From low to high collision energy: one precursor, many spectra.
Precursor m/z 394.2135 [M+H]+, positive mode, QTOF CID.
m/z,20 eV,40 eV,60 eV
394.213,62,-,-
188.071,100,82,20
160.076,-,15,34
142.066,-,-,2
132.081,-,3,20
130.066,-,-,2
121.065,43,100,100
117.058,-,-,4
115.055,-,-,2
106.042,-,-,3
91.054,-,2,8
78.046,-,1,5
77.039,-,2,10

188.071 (C11H10NO2+) dominates at low energy and 121.065 (C8H9O+) at high energy.
- Which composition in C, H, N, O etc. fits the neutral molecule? C23H27N3O3
- Report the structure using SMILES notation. C1CN(Cc2ccc(OC)cc2)CCN1C(=O)c1ccccc1N1CCCC1=O
- Name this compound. 1-(2-{4-[(4-methoxyphenyl)methyl]piperazine-1-carbonyl}phenyl)pyrrolidin-2-one
